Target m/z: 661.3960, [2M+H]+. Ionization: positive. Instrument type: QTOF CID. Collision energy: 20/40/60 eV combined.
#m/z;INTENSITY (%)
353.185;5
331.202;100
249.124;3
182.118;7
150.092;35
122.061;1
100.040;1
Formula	C19H26N2O3
Precursor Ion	C38H53N4O6+
Smiles	CCOc1ccc(N2CC(C(=O)NC3CCCCC3)CC2=O)cc1
